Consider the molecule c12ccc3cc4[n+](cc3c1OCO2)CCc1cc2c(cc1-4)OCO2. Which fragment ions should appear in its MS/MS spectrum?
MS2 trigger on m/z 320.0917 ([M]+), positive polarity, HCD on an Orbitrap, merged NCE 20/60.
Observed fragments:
204.0811   7
219.0678   3
232.0761   3
233.0840   6
234.0918   18
247.0636   4
248.0711   4
249.0789   13
262.0867   24
263.0947   2
264.1025   7
277.0740   18
290.0822   11
292.0978   22
318.0770   6
320.0917   100
